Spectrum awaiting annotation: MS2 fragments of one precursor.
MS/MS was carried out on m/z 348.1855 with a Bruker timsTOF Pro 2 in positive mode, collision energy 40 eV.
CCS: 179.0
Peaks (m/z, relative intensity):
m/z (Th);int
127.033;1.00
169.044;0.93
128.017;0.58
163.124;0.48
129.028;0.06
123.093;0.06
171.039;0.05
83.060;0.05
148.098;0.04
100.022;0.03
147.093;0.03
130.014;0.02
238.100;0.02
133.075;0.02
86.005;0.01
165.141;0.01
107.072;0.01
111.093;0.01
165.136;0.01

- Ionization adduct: [M+H]+
- Neutral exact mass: 347.1780
- Deduce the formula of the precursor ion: C17H26N5OS+
- Major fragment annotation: 169.044 C7H9N2OS+; 163.124 C10H15N2+; 127.033 C5H7N2S+; 123.093 C7H11N2+; 100.022 C4H6NS+
- Deduce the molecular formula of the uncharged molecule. C17H25N5OS
- Name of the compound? N-methyl-N-(4-{[2-(1,3,5-trimethyl-1H-pyrazol-4-yl)pyrrolidin-1-yl]methyl}-1,3-thiazol-2-yl)acetamide
- Candidate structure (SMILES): CC(=O)N(C)c1nc(CN2CCCC2c2c(C)nn(C)c2C)cs1
